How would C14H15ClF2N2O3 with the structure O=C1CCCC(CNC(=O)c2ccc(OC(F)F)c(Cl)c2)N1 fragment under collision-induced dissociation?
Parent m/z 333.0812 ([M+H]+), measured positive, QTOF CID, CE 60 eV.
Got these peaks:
<productMz>72.985 99.000 126.995 154.990 204.986</productMz>
<RelativeIntensity>5 21 23 100 3</RelativeIntensity>
<label>"" "" "" "C7H4ClO2+" "C8H4ClF2O2+"</label>
Collision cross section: 179.3
